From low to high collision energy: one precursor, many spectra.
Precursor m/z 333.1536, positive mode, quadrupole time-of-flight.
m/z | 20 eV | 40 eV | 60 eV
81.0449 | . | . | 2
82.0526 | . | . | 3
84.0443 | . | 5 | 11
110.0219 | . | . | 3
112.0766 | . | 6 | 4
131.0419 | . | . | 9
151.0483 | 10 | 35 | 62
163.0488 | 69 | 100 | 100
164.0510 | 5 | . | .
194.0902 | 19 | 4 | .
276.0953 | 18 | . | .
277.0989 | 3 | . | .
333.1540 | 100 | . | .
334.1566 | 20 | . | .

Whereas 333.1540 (C14H20F3N4O2+) is the most intense fragment under gentle conditions, 163.0488 (C6H6F3N2+) prevails under harsh ones.
adduct	[M+H]+
fragments	276.0953 C11H13F3N3O2+; 194.0902 C7H11F3N3+; 163.0488 C6H6F3N2+; 151.0483 C5H6F3N2+; 84.0443 C4H6NO+
formula	C14H19F3N4O2
smiles	CCN1CC(C(=O)N(C)Cc2nccn2CC(F)(F)F)CC1=O
